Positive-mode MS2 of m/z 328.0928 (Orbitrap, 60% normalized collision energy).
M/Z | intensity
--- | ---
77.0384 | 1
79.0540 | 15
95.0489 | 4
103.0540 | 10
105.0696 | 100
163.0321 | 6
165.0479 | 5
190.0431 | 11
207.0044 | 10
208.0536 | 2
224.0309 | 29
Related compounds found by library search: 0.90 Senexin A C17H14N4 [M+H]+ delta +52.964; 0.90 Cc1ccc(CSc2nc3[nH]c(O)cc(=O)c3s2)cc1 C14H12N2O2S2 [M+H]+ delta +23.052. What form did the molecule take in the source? [M+H]+. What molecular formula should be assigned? C17H17N3S2. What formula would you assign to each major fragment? 224.0309 C9H10N3S2+; 190.0431 C9H8N3S+; 105.0696 C8H9+; 103.0540 C8H7+; 79.0540 C6H7+. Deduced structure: Nc1nc(SCCc2ccccc2)nc2sc3c(c12)CCC3.
